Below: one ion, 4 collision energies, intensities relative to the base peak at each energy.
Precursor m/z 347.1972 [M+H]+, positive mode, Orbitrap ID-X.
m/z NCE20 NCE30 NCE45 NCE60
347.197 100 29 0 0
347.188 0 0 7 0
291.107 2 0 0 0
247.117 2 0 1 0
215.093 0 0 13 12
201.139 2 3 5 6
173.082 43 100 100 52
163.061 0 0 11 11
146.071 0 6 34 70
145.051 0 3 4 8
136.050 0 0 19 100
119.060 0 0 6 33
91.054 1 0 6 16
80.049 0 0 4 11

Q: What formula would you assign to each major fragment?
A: 173.082 C9H9N4+, 146.071 C8H8N3+, 119.060 C7H7N2+
Q: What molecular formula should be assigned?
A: C20H22N6
Q: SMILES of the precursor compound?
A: c12ccccc1n(C1CN(c3nccn4nccc34)C1)c(C(C)(C)C)n2
